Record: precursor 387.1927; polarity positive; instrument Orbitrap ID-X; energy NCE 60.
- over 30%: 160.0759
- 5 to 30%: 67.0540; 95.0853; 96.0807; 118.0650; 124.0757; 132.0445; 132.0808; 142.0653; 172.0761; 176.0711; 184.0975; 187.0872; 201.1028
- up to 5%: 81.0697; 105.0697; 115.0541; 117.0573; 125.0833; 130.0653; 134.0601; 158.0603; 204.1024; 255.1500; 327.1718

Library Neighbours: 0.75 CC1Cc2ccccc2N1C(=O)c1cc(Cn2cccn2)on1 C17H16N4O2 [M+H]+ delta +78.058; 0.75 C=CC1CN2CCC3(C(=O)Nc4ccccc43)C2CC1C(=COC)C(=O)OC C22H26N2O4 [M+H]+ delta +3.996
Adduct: [M+NH4]+
Neutral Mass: 369.1576
Formula: C21H23NO5
Class: Organoheterocyclic compounds / Benzazepines
Name: Fumaritridine
Smiles: COc1cc2c(cc1O)C1(OC)Cc3ccc4c(c3C1N(C)CC2)OCO4
Reported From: Fumaria rostellata
